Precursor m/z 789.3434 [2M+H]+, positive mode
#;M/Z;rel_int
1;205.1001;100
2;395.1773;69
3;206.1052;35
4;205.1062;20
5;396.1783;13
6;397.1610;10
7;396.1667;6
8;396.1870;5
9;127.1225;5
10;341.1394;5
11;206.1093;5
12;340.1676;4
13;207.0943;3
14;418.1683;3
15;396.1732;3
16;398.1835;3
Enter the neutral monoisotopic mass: 394.1675
Elemental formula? C18H26N4O4S
Canonical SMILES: C(NS(C)(=O)=O)C1CCCCN1Cc1nc(-c2ccccc2OCC)no1
Instrument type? Bruker timsTOF Pro 2
CE: stepped 20/40/60 eV
